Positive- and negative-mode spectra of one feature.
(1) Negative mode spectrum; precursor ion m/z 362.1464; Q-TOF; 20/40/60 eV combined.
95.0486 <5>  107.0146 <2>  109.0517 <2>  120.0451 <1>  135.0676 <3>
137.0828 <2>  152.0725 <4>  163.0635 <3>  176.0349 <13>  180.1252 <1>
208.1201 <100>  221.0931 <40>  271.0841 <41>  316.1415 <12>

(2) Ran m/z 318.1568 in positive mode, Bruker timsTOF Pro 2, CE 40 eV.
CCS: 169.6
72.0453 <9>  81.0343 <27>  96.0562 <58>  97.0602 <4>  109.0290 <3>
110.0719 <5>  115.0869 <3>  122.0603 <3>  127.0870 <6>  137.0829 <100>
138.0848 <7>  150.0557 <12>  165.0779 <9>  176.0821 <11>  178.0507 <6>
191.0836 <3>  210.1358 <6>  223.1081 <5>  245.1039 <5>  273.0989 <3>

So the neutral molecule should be 317.1482 from 362.1464 as [M+HCOO]-, 317.1495 from 318.1568 as [M+H]+.
1. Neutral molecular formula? C15H19N5O3
2. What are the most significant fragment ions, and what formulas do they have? from the [M+H]+ precursor, 176.0821 C9H10N3O+, 150.0557 C8H8NO2+, 137.0829 C6H9N4+, 96.0562 C4H6N3+, 81.0343 C5H5O+
3. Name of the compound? 7-[2-(furan-3-yl)acetyl]-N,N,3-trimethyl-5H,6H,7H,8H-[1,2,4]triazolo[4,3-a]pyrazine-6-carboxamide
4. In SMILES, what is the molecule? Cc1nnc2n1CC(C(=O)N(C)C)N(C(=O)Cc1ccoc1)C2
